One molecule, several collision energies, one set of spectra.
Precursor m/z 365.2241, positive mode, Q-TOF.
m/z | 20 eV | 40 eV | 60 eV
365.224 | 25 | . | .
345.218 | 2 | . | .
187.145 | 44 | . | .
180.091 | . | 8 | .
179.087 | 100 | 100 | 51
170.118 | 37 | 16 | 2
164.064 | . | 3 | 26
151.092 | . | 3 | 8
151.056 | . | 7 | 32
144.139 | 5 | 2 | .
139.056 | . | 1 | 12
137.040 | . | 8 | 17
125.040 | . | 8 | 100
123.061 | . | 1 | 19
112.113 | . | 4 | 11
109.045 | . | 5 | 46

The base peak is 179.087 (C11H12FO+) when the collision energy is low and 125.040 (C7H6FO+) when it is high.
{"adduct": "[M+H]+", "fragments": "187.145 C9H19N2O2+; 179.087 C11H12FO+; 170.118 C9H16NO2+; 164.064 C10H9FO+; 151.056 C9H8FO+; 139.056 C8H8FO+; 137.040 C8H6FO+; 125.040 C7H6FO+", "formula": "C20H29FN2O3", "smiles": "COCC1(C)CCN(C(=O)NC2CC(C)(C)Oc3cc(F)ccc32)CC1", "name": "N-(7-fluoro-2,2-dimethyl-3,4-dihydro-2H-1-benzopyran-4-yl)-4-(methoxymethyl)-4-methylpiperidine-1-carboxamide"}
